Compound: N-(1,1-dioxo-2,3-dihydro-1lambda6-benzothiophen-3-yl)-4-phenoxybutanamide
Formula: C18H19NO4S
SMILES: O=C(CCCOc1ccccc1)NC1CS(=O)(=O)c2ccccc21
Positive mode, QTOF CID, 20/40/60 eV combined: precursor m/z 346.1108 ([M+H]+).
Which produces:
| M/Z | INTENSITY | Ion |
| ----- | ----- | ----- |
| 346.111 | 0.08 | C18H20NO4S+ |
| 252.069 | 0.86 | C12H14NO3S+ |
| 184.043 | 0.08 | C8H10NO2S+ |
| 169.012 | 0.05 |  |
| 167.016 | 0.73 | C8H7O2S+ |
| 163.076 | 1.00 | C10H11O2+ |
| 145.065 | 0.27 | C10H9O+ |
| 135.081 | 0.03 | C9H11O+ |
| 127.054 | 0.05 |  |
| 121.065 | 0.03 | C8H9O+ |
| 117.070 | 0.07 | C9H9+ |
| 111.027 | 0.06 | C6H7S+ |
| 107.049 | 0.24 | C7H7O+ |
| 103.055 | 0.52 | C8H7+ |
| 95.049 | 0.05 | C6H7O+ |
| 91.054 | 0.03 | C7H7+ |
| 86.060 | 0.25 | C4H8NO+ |
| 77.038 | 0.20 | C6H5+ |
| 69.033 | 0.34 | C4H5O+ |
